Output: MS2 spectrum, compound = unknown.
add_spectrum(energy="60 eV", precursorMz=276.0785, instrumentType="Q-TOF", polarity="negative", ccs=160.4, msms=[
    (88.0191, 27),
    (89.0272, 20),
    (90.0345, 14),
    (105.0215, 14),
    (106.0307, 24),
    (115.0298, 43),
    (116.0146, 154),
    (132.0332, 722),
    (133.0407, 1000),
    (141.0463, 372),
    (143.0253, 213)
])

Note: [M-H]- assumed; M = 276.0785 + 1.0073 = 277.0858 Da.
Accurate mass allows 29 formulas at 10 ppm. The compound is C16H11N3O2 (+2.3 ppm, 13 rings plus double bonds).
Candidate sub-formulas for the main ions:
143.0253 C8H3N2O-, loss of C8H7NO
141.0463 C9H5N2-, loss of C7H5NO2
133.0407 C7H5N2O-, loss of C9H5NO
132.0332 C7H4N2O-, loss of C9H6NO
116.0146 C7H2NO-, loss of C9H8N2O
115.0298 C7H3N2-, loss of C9H7NO2
Substructures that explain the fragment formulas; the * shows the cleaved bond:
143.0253 *C(=O)Nc1cc(C#N)ccc1*
133.0407 *Nc1cc(C#N)ccc1O
132.0332 *Nc1cc(C#N)ccc1O
116.0146 *c1cc(C#N)ccc1O
Final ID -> N#Cc1ccc(O)c(NC(=O)c2cccc3cc[nH]c23)c1 | C16H11N3O2
